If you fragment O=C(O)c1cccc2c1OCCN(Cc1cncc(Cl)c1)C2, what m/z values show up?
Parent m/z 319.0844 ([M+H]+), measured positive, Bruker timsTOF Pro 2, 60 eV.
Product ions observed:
Product m/z	72.9846	77.0395	90.0344	91.0424	93.0581	99.0004	104.0503	105.0342	111.9955	126.0113	128.0267	133.0288	140.0264	153.0225
I	0.05	0.10	0.34	0.17	0.05	0.28	0.03	0.19	0.02	1.00	0.08	0.11	0.05	0.03
ann	-	C6H5+	C6H4N+	C6H5N+	C6H7N+	-	C7H6N+	C7H5O+	C5H3ClN+	C6H5ClN+	C6H7ClN+	C8H5O2+	C7H7ClN+	C7H6ClN2+
